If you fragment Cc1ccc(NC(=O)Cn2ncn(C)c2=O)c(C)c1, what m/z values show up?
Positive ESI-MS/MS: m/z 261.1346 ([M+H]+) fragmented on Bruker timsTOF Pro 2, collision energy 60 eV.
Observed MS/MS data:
77.039|57 "C6H5+"
79.055|57
91.056|21 "C7H7+"
100.053|14 "C3H6N3O+"
103.057|8 "C8H7+"
104.055|6
105.069|40 "C8H9+"
105.076|9
106.067|15 "C7H8N+"
107.074|12 "C7H9N+"
107.086|6 "C8H11+"
112.052|100 "C4H6N3O+"
115.055|12
118.066|14 "C8H8N+"
119.075|15 "C8H9N+"
120.082|19 "C8H10N+"
122.099|7 "C8H12N+"
134.097|52 "C9H12N+"
136.101|9
CCS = 158.9
